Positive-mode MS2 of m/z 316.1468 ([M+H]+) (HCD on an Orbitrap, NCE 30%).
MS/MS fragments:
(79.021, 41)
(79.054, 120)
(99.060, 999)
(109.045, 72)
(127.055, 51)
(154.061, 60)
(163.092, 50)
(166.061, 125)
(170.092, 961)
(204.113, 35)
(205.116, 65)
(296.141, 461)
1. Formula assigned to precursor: C14H20F2N3O3+
2. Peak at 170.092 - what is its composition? C7H12N3O2+
3. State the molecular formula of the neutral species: C14H19F2N3O3
4. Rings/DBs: 6
5. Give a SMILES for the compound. O=C1NC(=O)C2(CCCN(C(=O)C3CCC(F)(F)CC3)C2)N1
